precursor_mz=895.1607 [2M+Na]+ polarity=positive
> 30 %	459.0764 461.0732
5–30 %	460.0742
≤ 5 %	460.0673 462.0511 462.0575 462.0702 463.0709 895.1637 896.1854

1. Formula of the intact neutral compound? C20H21ClN2O5S
2. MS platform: Bruker timsTOF Pro 2
3. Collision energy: 20 eV
4. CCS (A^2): 282.3
